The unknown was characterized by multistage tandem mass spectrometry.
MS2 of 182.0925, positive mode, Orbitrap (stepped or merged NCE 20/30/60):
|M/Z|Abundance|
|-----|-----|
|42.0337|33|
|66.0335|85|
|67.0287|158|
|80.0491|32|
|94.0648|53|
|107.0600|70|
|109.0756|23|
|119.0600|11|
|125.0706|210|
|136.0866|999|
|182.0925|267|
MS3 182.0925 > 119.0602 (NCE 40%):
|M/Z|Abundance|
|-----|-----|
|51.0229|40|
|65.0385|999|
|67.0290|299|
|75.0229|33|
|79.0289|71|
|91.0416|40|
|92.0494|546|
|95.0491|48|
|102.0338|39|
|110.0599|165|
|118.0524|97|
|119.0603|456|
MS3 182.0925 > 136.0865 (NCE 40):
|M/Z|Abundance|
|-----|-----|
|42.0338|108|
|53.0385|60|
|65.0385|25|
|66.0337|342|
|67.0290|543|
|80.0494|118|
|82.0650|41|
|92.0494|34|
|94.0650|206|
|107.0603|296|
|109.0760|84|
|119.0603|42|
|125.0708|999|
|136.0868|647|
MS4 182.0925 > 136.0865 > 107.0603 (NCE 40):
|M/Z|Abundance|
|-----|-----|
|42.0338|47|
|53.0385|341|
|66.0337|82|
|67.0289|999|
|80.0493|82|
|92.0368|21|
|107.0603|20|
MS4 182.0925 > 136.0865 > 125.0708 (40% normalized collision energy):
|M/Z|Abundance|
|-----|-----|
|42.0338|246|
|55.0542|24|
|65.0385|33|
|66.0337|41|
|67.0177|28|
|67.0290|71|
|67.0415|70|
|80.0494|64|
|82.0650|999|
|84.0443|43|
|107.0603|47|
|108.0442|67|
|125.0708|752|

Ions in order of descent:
C8H12N3O2+ -(CH5NO2)-> C7H7N2+
C8H12N3O2+ -(CH2O2)-> C7H10N3+ -(CH3N)-> C6H7N2+
{"adduct": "[M+H]+", "formula": "C8H11N3O2", "smiles": "Cc1cc(C)nc(NCC(=O)O)n1"}
